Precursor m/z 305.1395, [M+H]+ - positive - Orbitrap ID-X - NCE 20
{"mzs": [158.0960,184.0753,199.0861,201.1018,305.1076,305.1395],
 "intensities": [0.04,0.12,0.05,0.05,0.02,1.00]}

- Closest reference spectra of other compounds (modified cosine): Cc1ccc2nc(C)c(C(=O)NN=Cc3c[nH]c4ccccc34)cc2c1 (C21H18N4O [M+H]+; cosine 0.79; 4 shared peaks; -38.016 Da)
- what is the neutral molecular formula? C18H16N4O
- Major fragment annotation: 201.1018 C12H13N2O+, 199.0861 C12H11N2O+, 184.0753 C12H10NO+, 158.0960 C11H12N+
- Structure, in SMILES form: Cc1ccc2nc(C)c(C(=O)NN=Cc3cccnc3)cc2c1
